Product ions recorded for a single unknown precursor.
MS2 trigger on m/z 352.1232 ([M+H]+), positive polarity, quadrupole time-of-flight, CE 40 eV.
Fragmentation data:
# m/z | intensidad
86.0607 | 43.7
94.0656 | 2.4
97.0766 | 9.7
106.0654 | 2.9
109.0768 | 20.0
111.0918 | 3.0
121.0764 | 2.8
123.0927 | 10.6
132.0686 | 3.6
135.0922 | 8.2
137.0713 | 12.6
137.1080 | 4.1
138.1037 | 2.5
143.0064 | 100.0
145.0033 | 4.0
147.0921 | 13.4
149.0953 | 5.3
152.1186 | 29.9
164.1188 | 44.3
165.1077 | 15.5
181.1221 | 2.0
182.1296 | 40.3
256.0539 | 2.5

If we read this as [M+H]+, the neutral should be 352.1232 - 1.0073 = 351.1159 Da.
78 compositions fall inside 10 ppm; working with C17H19ClFN3O2 (+2.7 ppm; RDBE 9).
Subformula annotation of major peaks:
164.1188 C9H14N3+, loss of C8H6ClFO2
152.1186 C8H14N3+, loss of C9H6ClFO2
147.0921 C9H11N2+, loss of C8H9ClFNO2
143.0064 C7H5ClF+, loss of C10H15N3O2
137.0713 C7H9N2O+, loss of C10H11ClFNO
97.0766 C5H9N2+, loss of C12H11ClFNO2
86.0607 C4H8NO+, loss of C13H12ClFN2O
Bond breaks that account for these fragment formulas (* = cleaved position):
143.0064 *Cc1cccc(Cl)c1F
137.0713 *COC(*)c1cn(C)nc1C
97.0766 *c1cn(C)nc1C
86.0607 *NC1CCOC1*
The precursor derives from 2-(3-chloro-2-fluorophenyl)-N-[(2R,3S)-2-(1,3-dimethyl-1H-pyrazol-4-yl)oxolan-3-yl]acetamide (C17H19ClFN3O2), SMILES Cc1nn(C)cc1C1OCCC1NC(=O)Cc1cccc(Cl)c1F.
